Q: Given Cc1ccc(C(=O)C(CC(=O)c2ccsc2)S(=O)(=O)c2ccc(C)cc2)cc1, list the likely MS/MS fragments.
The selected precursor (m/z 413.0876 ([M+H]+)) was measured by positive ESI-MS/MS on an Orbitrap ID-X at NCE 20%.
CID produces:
W [0-5%]	145.0650, 157.0319, 191.0704, 211.0579, 213.0735, 239.0526
M [5-30%]	110.9899, 229.0684
S [30-100%]	119.0492, 139.0213, 173.0599, 257.0633
